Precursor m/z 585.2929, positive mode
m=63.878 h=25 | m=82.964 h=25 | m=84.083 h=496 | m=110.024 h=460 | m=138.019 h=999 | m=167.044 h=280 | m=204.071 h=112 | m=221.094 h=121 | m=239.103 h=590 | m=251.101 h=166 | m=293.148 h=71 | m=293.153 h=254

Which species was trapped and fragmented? [2M+H]+
Give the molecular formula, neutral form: C15H20N2O4
Report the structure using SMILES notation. O=C(c1cc(O)cc(O)n1)N1CCCC(OCC2CC2)C1
Instrument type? Bruker timsTOF Pro 2
CE: 60 eV
CCS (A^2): 239.6
